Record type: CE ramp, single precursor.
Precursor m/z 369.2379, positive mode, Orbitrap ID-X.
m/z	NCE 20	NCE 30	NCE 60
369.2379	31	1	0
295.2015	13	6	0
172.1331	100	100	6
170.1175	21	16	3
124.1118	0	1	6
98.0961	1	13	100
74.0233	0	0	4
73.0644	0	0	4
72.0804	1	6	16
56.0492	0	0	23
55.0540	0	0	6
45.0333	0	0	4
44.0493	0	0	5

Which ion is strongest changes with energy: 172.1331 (C9H18NO2+) at the low end, 98.0961 (C6H12N+) at the high end.
{"adduct": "[M+H]+", "formula": "C19H32N2O5", "smiles": "CCCC(NC(C)C(=O)N1C(C(=O)O)CC2CCCCC21)C(=O)OCC", "name": "Perindopril"}
